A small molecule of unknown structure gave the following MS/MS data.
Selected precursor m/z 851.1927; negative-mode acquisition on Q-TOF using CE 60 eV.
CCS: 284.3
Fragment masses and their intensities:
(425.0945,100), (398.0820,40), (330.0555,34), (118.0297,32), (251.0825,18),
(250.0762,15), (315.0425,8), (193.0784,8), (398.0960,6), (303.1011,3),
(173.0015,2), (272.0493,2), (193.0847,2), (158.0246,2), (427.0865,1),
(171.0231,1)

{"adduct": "[2M-H]-", "formula": "C20H18N4O5S", "smiles": "Cc1noc(NS(=O)(=O)c2ccc(NC(=O)COc3ccc(C#N)cc3)cc2)c1C"}
